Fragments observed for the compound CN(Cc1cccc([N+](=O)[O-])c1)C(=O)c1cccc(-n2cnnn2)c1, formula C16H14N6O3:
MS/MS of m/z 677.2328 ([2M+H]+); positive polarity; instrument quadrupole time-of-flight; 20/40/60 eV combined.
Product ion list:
90.047; 5 = C7H6+
117.045; 3 = C7H5N2+
136.040; 62 = C7H6NO2+
145.040; 36 = C8H5N2O+
158.072; 7
234.079; 4
254.093; 3
280.072; 6
296.104; 4
311.114; 54
339.120; 100 = C16H15N6O3+
